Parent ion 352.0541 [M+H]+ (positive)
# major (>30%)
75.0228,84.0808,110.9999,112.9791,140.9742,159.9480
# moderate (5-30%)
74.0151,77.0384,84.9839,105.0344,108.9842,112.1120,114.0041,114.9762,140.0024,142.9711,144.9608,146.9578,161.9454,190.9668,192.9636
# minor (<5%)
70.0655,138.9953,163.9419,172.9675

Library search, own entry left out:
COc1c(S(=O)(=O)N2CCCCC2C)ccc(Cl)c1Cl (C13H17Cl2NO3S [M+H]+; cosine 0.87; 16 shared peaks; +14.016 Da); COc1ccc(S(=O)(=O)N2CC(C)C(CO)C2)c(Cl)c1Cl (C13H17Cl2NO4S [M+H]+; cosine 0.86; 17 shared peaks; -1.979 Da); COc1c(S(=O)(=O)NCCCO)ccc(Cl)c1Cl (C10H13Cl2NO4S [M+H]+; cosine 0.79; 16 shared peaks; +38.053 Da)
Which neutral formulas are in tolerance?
C14H19Cl2NO3S (+1.6 ppm), C15H11F2N3O3S (-6.0 ppm), C21H6FN3O2 (+6.9 ppm); 127 CHNOPSFCl formulas within 10 ppm
Predicted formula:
C14H19Cl2NO3S
Are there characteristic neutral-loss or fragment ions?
84.0808 = tetrahydropyridinium (piperidine type), 77.0384 = phenyl
Which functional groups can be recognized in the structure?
methoxy, sulfonamide, benzene ring, piperidine, aryl chloride
Structure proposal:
CCC1CCCCN1S(=O)(=O)c1ccc(Cl)c(Cl)c1OC
Instrument:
Bruker timsTOF Pro 2
Energy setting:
60 eV
Collision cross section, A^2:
168.3
